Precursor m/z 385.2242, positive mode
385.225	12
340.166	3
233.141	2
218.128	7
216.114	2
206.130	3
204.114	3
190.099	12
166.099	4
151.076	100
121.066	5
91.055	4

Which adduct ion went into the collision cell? [M+H]+. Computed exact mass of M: 384.2161. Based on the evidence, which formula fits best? C21H28N4O3. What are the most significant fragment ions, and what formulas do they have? 218.128 C12H16N3O+; 190.099 C10H12N3O+; 166.099 C8H12N3O+; 151.076 C9H11O2+; 121.066 C8H9O+. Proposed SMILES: COc1cc(CN2CCC(Nc3ccc(C(=O)N(C)C)cn3)C2)cc(OC)c1. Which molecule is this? 6-({1-[(3,5-dimethoxyphenyl)methyl]pyrrolidin-3-yl}amino)-N,N-dimethylpyridine-3-carboxamide. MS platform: Bruker timsTOF Pro 2. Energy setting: 40 eV. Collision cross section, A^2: 193.4.
